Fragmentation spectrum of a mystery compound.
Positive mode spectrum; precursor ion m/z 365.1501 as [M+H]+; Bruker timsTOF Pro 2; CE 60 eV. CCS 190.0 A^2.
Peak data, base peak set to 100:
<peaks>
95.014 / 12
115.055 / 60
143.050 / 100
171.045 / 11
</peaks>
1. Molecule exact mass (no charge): 364.1423
2. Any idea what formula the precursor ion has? C21H21N2O4+
3. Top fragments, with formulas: 171.045 C11H7O2+, 143.050 C10H7O+, 115.055 C9H7+, 95.014 C5H3O2+
4. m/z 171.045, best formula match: C11H7O2+
5. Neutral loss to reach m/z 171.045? C10H14N2O2
6. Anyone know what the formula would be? C21H20N2O4
7. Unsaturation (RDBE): 13
8. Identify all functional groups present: amide; phenol; benzene ring; piperidine; furan
9. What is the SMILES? O=C(c1ccco1)N1CCC(NC(=O)c2cc(O)c3ccccc3c2)CC1
